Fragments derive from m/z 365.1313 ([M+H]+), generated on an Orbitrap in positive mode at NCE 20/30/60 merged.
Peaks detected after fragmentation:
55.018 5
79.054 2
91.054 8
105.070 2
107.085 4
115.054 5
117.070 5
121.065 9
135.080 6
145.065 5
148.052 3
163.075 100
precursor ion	C18H19F2N2O4+
diagnostic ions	91.054 = benzyl/tropylium
formula	C18H18F2N2O4
groups	amide; phenol; alcohol; benzene ring; aryl fluoride
smiles	CCc1c(C(=O)NNC(=O)C(O)c2cc(F)cc(F)c2)ccc(O)c1C
